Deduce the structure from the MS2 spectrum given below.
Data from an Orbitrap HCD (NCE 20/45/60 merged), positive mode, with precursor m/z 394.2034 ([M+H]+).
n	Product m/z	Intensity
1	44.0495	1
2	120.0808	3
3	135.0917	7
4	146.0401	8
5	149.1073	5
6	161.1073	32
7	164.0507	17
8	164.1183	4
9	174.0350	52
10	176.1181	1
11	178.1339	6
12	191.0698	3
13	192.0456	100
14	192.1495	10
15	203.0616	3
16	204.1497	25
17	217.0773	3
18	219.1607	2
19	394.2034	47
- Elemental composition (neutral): C22H24FN5O
- Best-matching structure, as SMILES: Cc1nc(C2CCN(C(=O)c3cc(F)cc4cccnc34)CC2)c2n1CCNC2
